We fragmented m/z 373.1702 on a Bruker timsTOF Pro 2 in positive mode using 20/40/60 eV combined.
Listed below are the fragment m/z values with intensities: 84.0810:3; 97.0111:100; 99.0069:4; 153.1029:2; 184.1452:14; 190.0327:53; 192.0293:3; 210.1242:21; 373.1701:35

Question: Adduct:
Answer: [M+H]+
Question: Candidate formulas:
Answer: C19H24N4O2S (+2.5 ppm), C15H30ClFN2O3S (-5.5 ppm), C13H24ClF3N6O (-6.2 ppm), C10H23F2N8O3P (+8.2 ppm); 82 CHNOPSFCl formulas within 10 ppm
Question: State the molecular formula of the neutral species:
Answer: C19H24N4O2S
Question: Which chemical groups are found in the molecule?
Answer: amide, lactam, secondary amine, piperidine, piperazine, thiophene
Question: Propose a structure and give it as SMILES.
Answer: O=C(c1cccn1Cc1cccs1)N1CCCC(N2CCNCC2=O)C1
